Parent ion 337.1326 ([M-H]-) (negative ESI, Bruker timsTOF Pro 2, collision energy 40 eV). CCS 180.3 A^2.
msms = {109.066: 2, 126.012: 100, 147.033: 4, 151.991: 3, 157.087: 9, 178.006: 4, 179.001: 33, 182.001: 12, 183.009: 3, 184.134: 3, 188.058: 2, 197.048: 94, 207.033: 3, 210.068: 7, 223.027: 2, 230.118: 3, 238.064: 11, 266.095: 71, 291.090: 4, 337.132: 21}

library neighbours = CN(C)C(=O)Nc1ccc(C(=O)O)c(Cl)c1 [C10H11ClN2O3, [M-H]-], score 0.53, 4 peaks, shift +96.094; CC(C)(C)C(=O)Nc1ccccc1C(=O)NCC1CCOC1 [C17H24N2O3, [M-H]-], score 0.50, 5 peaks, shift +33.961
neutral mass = 338.1397
candidate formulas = C17H23ClN2O3 (+0.5 ppm), C10H20ClFN8O2 (+5.0 ppm), C14H22F3N2O2P (+8.2 ppm); 53 CHNOPSFCl formulas within 10 ppm
formula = C17H23ClN2O3
precursor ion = C17H22ClN2O3-
fragments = 291.090 C15H16ClN2O2-; 266.095 C14H17ClNO2-; 238.064 C12H13ClNO2-; 210.068 C11H13ClNO-; 197.048 C9H10ClN2O-; 182.001 C8H5ClNO2-; 179.001 C8H4ClN2O-; 126.012 C6H5ClN-
smiles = CCNC(=O)c1ccc(Cl)cc1NC(=O)C1OCCC1C(C)C
